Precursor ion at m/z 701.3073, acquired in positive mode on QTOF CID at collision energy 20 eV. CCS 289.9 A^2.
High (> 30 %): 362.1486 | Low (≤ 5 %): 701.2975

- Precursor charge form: [2M+Na]+
- Predicted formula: C19H21N3O3
- Can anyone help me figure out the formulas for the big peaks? 362.1486 C19H21N3NaO3+
- Rings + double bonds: 11
